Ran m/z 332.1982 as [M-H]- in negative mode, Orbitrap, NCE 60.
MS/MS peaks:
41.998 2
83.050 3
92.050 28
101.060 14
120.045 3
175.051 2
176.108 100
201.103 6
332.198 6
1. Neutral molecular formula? C18H27N3O3
2. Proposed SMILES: CC(C)(C)C(=O)Nc1ccccc1C(=O)NCCN1CCOCC1
3. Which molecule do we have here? 2-[(2,2-dimethylpropanoyl)amino]-N-[2-(4-morpholinyl)ethyl]benzamide
